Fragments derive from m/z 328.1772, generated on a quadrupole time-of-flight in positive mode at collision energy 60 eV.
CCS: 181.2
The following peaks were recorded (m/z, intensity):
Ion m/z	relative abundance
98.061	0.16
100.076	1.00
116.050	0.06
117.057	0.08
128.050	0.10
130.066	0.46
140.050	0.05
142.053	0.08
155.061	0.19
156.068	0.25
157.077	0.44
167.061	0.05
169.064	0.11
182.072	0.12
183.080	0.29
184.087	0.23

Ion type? [M+H]+. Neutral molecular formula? C17H21N5O2. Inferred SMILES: O=C(CN1CCOCC1)N1CCc2nc[nH]c2C1c1cccnc1.
